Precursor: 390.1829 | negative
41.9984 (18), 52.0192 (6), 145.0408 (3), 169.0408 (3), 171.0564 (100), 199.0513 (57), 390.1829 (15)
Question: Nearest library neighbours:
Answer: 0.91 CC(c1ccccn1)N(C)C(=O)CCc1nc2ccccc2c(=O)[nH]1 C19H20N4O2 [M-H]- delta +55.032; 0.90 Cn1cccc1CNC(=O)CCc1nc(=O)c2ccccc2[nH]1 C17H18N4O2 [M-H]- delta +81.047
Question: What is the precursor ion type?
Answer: [M-H]-
Question: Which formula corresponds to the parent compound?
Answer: C23H25N3O3
Question: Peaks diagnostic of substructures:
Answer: 41.9984 = cyanate
Question: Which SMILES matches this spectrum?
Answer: O=C(CCc1nc2ccccc2c(=O)[nH]1)N1CCC(COc2ccccc2)CC1
Question: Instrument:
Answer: Orbitrap ID-X, MSn scans merged into one pseudo-MS2
Question: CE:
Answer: NCE 20/30/40/60 merged
